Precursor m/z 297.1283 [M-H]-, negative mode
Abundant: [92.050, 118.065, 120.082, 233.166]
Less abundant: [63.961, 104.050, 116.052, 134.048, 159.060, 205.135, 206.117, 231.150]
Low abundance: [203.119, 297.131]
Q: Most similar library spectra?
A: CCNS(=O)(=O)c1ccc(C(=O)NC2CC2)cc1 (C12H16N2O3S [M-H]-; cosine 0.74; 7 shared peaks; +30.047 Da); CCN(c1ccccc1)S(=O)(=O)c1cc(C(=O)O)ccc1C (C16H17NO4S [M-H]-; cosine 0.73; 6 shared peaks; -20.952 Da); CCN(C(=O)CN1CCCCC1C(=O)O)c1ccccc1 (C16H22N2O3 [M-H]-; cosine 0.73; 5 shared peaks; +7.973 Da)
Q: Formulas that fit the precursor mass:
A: C14H22N2O3S (+1.6 ppm), C11H24Cl2N4O (+9.6 ppm), C12H21F3N2OS (+9.8 ppm); 32 CHNOPSFCl formulas within 10 ppm
Q: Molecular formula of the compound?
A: C14H22N2O3S
Q: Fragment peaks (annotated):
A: 104.050 C7H6N-, 92.050 C6H6N-, 63.961 O2S-
Q: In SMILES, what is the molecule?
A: CCNS(=O)(=O)c1ccc(C(=O)NC(CC)CC)cc1
Q: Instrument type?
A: Bruker timsTOF Pro 2
Q: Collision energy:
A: 40 eV
Q: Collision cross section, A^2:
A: 178.2
